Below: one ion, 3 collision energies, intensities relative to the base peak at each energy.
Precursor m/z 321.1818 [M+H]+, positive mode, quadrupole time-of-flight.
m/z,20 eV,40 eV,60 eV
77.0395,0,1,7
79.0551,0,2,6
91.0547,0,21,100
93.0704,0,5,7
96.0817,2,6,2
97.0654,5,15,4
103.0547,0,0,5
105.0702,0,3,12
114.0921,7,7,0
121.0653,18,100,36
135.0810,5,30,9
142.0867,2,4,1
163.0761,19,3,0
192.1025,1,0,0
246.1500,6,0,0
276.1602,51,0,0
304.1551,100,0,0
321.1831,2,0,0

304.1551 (C17H22NO4+) dominates at low energy and 91.0547 (C7H7+) at high energy.
{"fragments": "304.1551 C17H22NO4+; 276.1602 C16H22NO3+; 163.0761 C10H11O2+; 135.0810 C9H11O+; 121.0653 C8H9O+; 105.0702 C8H9+; 97.0654 C6H9O+; 91.0547 C7H7+", "formula": "C17H24N2O4", "smiles": "COc1ccccc1CCC(=O)NCC1(C(N)=O)CCOCC1"}
